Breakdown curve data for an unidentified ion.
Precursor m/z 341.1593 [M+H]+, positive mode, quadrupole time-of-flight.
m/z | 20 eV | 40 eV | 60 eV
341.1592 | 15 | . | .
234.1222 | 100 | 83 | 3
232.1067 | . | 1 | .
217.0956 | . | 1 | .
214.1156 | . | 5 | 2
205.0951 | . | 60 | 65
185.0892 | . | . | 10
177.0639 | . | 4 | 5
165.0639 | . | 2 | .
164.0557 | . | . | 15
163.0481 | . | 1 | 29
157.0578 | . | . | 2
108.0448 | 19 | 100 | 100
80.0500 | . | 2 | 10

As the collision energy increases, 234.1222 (C10H15F3N3+) gives way to 108.0448 (C6H6NO+) as the dominant ion.
- Key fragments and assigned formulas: 234.1222 C10H15F3N3+, 205.0951 C9H12F3N2+, 164.0557 C6H7F3N2+, 163.0481 C6H6F3N2+, 108.0448 C6H6NO+
- Write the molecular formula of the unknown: C16H19F3N4O
- Give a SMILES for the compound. Cc1[nH]ccc1C(=O)N1CCCC(c2nc(C(F)(F)F)cn2C)C1
